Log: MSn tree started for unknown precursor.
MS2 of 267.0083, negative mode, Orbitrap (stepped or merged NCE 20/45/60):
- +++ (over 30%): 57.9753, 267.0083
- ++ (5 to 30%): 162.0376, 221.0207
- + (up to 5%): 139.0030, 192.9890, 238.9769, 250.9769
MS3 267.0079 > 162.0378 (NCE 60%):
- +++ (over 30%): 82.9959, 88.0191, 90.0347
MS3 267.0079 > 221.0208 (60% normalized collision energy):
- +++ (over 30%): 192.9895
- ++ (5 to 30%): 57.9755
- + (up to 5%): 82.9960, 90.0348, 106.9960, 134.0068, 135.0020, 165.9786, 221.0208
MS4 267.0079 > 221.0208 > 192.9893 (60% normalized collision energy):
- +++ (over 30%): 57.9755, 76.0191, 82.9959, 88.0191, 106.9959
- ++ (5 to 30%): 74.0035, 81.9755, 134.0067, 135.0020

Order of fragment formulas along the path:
C11H11N2S3- -(CH2S)-> C10H9N2S2- -(C2H4)-> C8H5N2S2-
adduct	[M-H]-
formula	C11H12N2S3
smiles	CSc1nc2sc3c(c2c(=S)[nH]1)CCCC3
